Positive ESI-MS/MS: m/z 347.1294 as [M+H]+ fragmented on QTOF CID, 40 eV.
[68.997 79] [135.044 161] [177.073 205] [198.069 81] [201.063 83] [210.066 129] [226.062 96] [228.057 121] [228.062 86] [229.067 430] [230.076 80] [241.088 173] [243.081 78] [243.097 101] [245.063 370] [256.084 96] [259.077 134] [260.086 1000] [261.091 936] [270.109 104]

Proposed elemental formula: C19H19FO5
Identify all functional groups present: carboxylic acid; methoxy; benzene ring; aryl fluoride
What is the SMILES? COc1cc(-c2cc3c(cc2OC(C)(C)C(=O)O)OCC3)ccc1F
Proposed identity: 2-{[5-(4-fluoro-3-methoxyphenyl)-2,3-dihydro-1-benzofuran-6-yl]oxy}-2-methylpropanoic acid
